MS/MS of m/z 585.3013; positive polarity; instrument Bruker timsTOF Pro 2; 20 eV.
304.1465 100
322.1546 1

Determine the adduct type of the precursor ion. [2M+Na]+. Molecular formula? C14H23N3OS. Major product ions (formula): 304.1465 C14H23N3NaOS+.
